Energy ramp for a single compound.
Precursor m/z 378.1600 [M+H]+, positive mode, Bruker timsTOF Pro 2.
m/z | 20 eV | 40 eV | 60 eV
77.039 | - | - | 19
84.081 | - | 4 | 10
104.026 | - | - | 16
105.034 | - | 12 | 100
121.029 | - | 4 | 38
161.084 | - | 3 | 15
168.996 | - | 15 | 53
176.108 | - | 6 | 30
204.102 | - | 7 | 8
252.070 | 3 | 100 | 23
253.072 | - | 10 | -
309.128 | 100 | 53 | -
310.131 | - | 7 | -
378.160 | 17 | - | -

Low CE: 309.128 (C15H21N2O3S+) most intense. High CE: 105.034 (C7H5O+) most intense.
{"fragments": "309.128 C15H21N2O3S+; 252.070 C12H14NO3S+; 168.996 C7H5O3S+; 105.034 C7H5O+; 84.081 C5H10N+; 77.039 C6H5+", "formula": "C17H23N5O3S", "smiles": "O=C(NCCCn1ccnn1)c1cccc(S(=O)(=O)N2CCCCC2)c1"}
